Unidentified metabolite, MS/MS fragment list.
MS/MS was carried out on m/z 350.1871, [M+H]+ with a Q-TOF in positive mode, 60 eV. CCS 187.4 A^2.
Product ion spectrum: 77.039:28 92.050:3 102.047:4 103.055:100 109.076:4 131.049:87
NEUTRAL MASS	349.1790
PRECURSOR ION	C21H24N3O2+
FRAGMENTS	131.049 C9H7O+, 103.055 C8H7+, 77.039 C6H5+
DIAGNOSTIC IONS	77.039 = phenyl
FORMULA	C21H23N3O2
RDBE	12
GROUPS	amide, benzene ring, pyridine, piperidine
SMILES	C=Cc1ccc(C(=O)N2CCCC(C(=O)Nc3ccc(C)cn3)C2)cc1
